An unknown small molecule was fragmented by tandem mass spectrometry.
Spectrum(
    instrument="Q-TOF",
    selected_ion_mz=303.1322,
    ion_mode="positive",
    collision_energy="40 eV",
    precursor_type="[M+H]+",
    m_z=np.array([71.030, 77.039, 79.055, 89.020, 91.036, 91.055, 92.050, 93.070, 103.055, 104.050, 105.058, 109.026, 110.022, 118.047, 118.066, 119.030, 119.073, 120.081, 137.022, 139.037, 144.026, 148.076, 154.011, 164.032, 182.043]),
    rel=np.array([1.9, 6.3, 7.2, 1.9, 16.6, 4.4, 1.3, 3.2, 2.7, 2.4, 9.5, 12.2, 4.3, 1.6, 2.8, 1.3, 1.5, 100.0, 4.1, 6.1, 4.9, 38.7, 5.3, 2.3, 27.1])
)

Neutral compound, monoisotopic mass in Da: 302.1242. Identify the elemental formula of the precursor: C14H18F3N2O2+. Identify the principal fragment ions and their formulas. 182.043 C6H7F3NO2+; 148.076 C9H10NO+; 120.081 C8H10N+. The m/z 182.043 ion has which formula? C6H7F3NO2+. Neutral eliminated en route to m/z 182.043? C8H11N. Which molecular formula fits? C14H17F3N2O2. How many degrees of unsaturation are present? 6. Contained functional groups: amide; alcohol; aniline nitrogen; benzene ring; pyrrolidine; trifluoromethyl. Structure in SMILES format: CN(C)c1cccc(C(=O)N2CCC(O)(C(F)(F)F)C2)c1.
